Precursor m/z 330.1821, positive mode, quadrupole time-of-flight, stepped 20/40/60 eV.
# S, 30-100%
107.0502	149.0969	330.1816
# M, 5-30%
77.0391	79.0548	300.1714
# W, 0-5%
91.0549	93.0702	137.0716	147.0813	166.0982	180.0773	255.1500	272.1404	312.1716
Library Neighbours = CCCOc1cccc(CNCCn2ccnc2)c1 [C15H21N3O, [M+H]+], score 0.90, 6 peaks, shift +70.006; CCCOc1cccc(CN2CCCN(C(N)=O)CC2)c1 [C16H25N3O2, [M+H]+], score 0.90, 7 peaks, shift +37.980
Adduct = [M+H]+
Candidate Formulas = C15H30ClF2NS (-2.2 ppm), C18H23N3O3 (+2.7 ppm), C16H20FN7 (-4.9 ppm), C12H28ClN3O5 (+9.3 ppm); 35 CHNOPSFCl formulas within 10 ppm
Formula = C18H23N3O3
Smiles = CCCOc1cccc(CNC(=O)Cn2cc3c(n2)CCOC3)c1
